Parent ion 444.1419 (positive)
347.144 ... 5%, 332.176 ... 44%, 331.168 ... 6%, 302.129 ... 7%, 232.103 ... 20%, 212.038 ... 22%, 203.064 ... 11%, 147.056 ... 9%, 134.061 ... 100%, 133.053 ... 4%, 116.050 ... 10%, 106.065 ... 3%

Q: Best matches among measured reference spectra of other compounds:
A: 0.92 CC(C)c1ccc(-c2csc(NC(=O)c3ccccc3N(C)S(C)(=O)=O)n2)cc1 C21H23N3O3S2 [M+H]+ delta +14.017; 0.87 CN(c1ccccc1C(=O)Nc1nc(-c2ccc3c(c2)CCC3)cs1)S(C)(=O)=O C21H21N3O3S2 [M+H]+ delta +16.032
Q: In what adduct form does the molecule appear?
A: [M+H]+
Q: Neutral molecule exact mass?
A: 443.1337
Q: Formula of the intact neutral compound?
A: C22H25N3O3S2
Q: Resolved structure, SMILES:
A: CCC(C)c1ccc(-c2csc(NC(=O)c3ccccc3N(C)S(C)(=O)=O)n2)cc1
Q: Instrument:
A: Bruker timsTOF Pro 2
Q: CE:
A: 40 eV
Q: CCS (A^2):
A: 210.4
